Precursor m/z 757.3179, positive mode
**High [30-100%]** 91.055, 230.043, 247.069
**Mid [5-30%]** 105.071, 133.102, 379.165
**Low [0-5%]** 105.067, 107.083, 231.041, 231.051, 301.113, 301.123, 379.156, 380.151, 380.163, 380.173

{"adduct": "[2M+H]+", "formula": "C20H21F3N2O2", "rdbe": "10", "smiles": "CC(=O)Nc1cc(C(=O)NCC(C)(C)c2ccccc2)cc(C(F)(F)F)c1", "name": "3-acetamido-N-(2-methyl-2-phenylpropyl)-5-(trifluoromethyl)benzamide", "instrument": "Bruker timsTOF Pro 2", "collision_energy": "60 eV", "ccs": "263.9"}
